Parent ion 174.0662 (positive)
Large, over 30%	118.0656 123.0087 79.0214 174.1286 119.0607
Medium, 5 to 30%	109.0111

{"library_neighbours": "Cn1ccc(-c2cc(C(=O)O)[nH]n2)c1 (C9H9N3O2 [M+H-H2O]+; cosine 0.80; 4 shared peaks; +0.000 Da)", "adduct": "[M+H-H2O]+", "candidate_formulas": "C9H9N3O2 (+0.1 ppm)", "formula": "C9H9N3O2", "precursor_ion": "C9H8N3O+", "smiles": "Cn1cccc1-c1cc(C(=O)O)[nH]n1", "instrument": "Orbitrap ID-X", "collision_energy": "20% (normalized)"}
